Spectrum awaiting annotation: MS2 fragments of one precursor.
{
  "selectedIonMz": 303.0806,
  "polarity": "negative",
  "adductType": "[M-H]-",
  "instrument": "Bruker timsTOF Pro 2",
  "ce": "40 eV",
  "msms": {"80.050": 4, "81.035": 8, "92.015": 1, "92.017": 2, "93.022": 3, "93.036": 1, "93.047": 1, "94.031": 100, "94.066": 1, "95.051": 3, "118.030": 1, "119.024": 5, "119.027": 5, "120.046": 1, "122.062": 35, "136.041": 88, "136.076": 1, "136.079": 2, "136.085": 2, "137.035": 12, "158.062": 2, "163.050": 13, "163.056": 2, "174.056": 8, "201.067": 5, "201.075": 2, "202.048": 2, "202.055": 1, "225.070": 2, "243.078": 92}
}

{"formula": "C15H16N2O3S", "smiles": "Cc1ccc(C2CSCCN2C(=O)c2cccnc2O)o1"}
